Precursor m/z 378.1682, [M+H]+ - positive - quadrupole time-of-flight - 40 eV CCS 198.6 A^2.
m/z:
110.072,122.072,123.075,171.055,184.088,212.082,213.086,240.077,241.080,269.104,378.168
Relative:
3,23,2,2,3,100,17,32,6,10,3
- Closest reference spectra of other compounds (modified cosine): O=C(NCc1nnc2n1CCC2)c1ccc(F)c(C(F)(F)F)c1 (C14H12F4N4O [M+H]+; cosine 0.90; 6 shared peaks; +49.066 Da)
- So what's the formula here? C19H19N7O2
- Report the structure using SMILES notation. Cc1nn(C)c2nc(-c3ccco3)cc(C(=O)NCc3nnc4n3CCC4)c12
